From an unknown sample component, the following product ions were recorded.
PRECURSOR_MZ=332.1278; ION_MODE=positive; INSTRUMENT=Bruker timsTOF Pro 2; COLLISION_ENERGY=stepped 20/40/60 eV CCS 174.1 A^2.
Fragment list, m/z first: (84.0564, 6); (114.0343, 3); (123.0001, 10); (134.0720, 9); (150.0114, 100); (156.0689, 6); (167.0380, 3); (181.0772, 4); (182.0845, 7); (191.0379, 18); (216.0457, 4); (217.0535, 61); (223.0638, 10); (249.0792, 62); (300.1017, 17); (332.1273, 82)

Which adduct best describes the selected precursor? [M+H]+. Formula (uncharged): C16H18ClN5O. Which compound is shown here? 5-chloro-2-{[(2S,4R)-4-methoxy-2-(3-methyl-1H-1,2,4-triazol-5-yl)pyrrolidin-1-yl]methyl}benzonitrile. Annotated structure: COC1CC(c2nc(C)n[nH]2)N(Cc2ccc(Cl)cc2C#N)C1.
